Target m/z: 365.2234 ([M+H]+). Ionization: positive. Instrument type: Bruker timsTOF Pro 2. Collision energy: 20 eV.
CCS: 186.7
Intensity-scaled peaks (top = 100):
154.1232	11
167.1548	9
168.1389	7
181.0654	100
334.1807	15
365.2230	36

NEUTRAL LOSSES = CH5N (methylamine) to 334.1807
FORMULA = C23H28N2O2
RDBE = 11
SMILES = CNC(=O)CC1(CNC(=O)c2ccccc2-c2ccccc2)CCCCC1
NAME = N-({1-[(methylcarbamoyl)methyl]cyclohexyl}methyl)-[1,1'-biphenyl]-2-carboxamide
